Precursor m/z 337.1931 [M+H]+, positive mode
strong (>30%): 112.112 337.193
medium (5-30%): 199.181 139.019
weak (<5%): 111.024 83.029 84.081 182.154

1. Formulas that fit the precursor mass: C18H25FN2O3 (+2.7 ppm), C18H25F5 (-5.4 ppm), C13H28N4O4S (+8.0 ppm), C13H23F3N6O (-8.1 ppm); 33 CHNOPSFCl formulas within 10 ppm
2. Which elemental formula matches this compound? C18H25FN2O3
3. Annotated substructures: amide; phenol; tertiary amine; benzene ring; piperidine; morpholine; aryl fluoride
4. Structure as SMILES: O=C(c1cc(F)ccc1O)N1CCC(CCN2CCOCC2)CC1
5. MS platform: Bruker timsTOF Pro 2
6. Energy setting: 20/40/60 eV combined
7. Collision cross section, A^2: 173.5
